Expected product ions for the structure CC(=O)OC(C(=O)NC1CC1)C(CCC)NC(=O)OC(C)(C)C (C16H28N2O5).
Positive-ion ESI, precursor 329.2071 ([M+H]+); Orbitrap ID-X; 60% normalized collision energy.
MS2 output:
<mz>41.0384 42.0337 43.0177 57.0697 58.0649 67.0540 69.0696 72.0805 84.0442 84.0805 85.0646 86.0962 95.0489 102.0912 112.0756 116.0705 140.0707 152.1071</mz>
<height>5 5 5 10 100 31 15 71 5 10 8 9 41 15 10 5 3 7</height>
